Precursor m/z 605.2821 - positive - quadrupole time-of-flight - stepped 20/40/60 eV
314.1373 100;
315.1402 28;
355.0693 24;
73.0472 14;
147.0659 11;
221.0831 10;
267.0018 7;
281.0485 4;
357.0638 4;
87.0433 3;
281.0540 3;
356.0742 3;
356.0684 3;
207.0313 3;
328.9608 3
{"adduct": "[2M+Na]+", "formula": "C16H21NO4", "fragments": "314.1373 C16H21NNaO4+; 87.0433 C4H7O2+", "smiles": "Cc1cccc(OCCCC(=O)N2CCC(C(=O)O)C2)c1"}
